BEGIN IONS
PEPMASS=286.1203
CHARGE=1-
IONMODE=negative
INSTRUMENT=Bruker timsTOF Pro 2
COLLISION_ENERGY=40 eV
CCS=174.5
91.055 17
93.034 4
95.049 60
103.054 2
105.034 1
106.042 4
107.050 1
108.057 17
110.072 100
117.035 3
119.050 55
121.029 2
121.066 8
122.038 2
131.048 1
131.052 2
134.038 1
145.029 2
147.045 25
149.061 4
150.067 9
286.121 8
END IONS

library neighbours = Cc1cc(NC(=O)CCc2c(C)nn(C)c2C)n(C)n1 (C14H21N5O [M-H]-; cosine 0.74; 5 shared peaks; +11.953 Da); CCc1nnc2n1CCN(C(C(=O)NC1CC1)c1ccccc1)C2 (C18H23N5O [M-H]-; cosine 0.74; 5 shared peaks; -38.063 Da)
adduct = [M-H]-
neutral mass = 287.1270
candidate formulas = C9H23Cl2N5O (-1.4 ppm), C15H17N3O3 (+2.0 ppm), C13H19F2N3S (+2.8 ppm), C12H24ClF2NS (-3.6 ppm), C11H23ClFNO4 (-8.3 ppm); 28 CHNOPSFCl formulas within 10 ppm
formula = C15H17N3O3
fragments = 147.045 C9H7O2-, 119.050 C8H7O-, 110.072 C5H8N3-, 95.049 C6H7O-, 91.055 C7H7-
rdbe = 9
smiles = c1cc2c(cc1CCC(=O)Nc1cc(C)nn1C)OCO2
